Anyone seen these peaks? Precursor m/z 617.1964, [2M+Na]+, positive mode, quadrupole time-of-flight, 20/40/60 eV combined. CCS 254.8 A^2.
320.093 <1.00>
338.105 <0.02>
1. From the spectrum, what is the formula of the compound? C14H19NO4S
2. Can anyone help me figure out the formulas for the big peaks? 320.093 C14H19NNaO4S+
